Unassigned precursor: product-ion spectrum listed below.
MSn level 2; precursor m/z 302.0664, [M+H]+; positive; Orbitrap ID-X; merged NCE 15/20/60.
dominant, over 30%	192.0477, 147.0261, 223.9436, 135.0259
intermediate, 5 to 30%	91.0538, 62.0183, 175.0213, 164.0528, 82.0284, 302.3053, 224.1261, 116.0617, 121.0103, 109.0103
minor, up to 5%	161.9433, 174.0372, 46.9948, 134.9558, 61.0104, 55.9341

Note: [M+H]+ assumed; M = 302.0664 - 1.0073 = 301.0591 Da.
22 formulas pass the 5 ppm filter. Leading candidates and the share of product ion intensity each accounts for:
C16H15NOS2 -1.3 ppm, 81%
C10H14F3NO4S -1.5 ppm, 52%
C7H12F5NO6 +2.1 ppm, 48%
C8H17ClFN5S2 -2.2 ppm, 58%
C13H13F2NO3S +2.3 ppm, 81%
Tie-break: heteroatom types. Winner C16H15NOS2 (-1.3 ppm, RDBE 10); runner-up C13H13F2NO3S needs more element kinds.
Fragment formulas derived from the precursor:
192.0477 C10H10NOS+, loss of C6H6S
175.0213 C10H7OS+, loss of C6H9NS
164.0528 C9H10NS+, loss of C7H6OS
147.0261 C9H7S+, loss of C7H9NOS
135.0259 C8H7S+, loss of C8H9NOS
121.0103 C7H5S+, loss of C9H11NOS
82.0284 C4H4NO+, loss of C12H12S2
Putative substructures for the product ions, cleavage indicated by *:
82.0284 *C1(*)CCNC1=O
It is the C16H15NOS2 compound drawn as O=C1NCCC1(Sc1ccccc1)Sc1ccccc1.
